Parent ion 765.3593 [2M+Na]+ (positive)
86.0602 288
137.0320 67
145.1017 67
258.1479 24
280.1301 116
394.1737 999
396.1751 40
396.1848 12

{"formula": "C20H25N3O4", "precursor_ion": "C40H50N6NaO8+", "fragments": "394.1737 C20H25N3NaO4+; 280.1301 C16H19NNaO2+; 86.0602 C4H8NO+", "smiles": "c1(CC(=O)N2CCOCC2c2noc(COC)n2)ccc2c(c1)CCCC2", "instrument": "Bruker timsTOF Pro 2", "collision_energy": "60 eV", "ccs": "266.6"}
